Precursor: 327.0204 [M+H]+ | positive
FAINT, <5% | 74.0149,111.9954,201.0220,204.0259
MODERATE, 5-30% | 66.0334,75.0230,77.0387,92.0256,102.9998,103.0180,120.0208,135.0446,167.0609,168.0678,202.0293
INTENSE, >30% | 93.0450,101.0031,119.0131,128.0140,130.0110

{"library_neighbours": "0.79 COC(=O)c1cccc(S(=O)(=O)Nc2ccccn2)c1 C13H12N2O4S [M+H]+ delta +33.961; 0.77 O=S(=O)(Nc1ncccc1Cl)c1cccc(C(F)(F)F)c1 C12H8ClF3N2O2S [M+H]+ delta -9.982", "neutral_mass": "326.0128", "formula": "C13H11ClN2O4S", "precursor_ion": "C13H12ClN2O4S+", "fragments": "119.0131 C7H3O2+; 101.0031 C7HO+; 93.0450 C5H5N2+; 77.0387 C6H5+; 75.0230 C6H3+", "diagnostic_ions": "77.0387 = phenyl", "smiles": "COC(=O)c1cccc(S(=O)(=O)Nc2ncccc2Cl)c1", "name": "methyl 3-[(3-chloropyridin-2-yl)sulfamoyl]benzoate", "instrument": "Bruker timsTOF Pro 2", "collision_energy": "60 eV", "ccs": "169.2"}
